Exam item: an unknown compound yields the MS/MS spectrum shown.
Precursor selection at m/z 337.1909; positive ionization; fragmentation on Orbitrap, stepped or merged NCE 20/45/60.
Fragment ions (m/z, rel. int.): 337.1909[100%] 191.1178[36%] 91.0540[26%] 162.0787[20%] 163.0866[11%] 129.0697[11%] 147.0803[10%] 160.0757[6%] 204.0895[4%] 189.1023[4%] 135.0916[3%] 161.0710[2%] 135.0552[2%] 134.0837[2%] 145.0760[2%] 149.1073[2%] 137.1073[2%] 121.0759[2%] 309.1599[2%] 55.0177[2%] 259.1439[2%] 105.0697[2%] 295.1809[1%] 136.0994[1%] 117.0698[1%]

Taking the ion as [M+H]+, the neutral mass is 337.1909 - 1.0073 = 336.1836 Da.
Within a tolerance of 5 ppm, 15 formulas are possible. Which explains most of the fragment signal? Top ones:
C21H24N2O2 -0.5 ppm, 100%
C18H25FN2O3 -3.9 ppm, 99%
C14H21FN8O +4.1 ppm, 95%
Tied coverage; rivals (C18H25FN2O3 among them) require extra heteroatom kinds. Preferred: C21H24N2O2, -0.5 ppm, RDBE 11.
Proposed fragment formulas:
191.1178 C11H15N2O+, loss of C10H10O
163.0866 C9H11N2O+, loss of C12H14O
162.0787 C9H10N2O+, loss of C12H15O
129.0697 C10H9+, loss of C11H16N2O2
91.0540 C7H7+, loss of C14H18N2O2; benzyl/tropylium
All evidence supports C21H24N2O2 with the connectivity N1(CC)C(=O)CCc2cc(NC(=O)CCCc3ccccc3)ccc21.
